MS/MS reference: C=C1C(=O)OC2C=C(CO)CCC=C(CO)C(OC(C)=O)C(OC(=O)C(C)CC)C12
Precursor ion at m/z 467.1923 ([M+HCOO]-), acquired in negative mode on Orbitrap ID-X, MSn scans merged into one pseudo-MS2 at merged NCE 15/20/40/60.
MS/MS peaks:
- productMz=44.998, ab=160, annotation=CHO2-
- productMz=101.061, ab=205, annotation=C5H9O2-
- productMz=183.081, ab=120
- productMz=185.097, ab=162
- productMz=211.076, ab=284
- productMz=227.071, ab=343
- productMz=229.086, ab=1000, annotation=C14H13O3-
- productMz=259.096, ab=210, annotation=C15H15O4-
